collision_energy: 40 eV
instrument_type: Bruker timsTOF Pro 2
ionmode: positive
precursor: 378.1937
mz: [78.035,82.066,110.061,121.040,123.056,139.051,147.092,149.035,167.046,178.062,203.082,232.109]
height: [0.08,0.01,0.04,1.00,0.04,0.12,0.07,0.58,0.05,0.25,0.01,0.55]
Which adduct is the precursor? [M+H]+. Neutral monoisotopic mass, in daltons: 377.1852. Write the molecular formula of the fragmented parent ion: C21H24N5O2+. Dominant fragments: 232.109 C12H14N3O2+, 178.062 C8H8N3O2+, 149.035 C7H5N2O2+, 121.040 C6H5N2O+, 78.035 C5H4N+. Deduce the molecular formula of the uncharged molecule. C21H23N5O2. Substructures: amide, benzene ring, pyridine, piperidine, imidazole. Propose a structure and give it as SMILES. CCc1nc2ccccc2n1C1CCCN(C(=O)c2ccc(C(N)=O)cn2)C1.
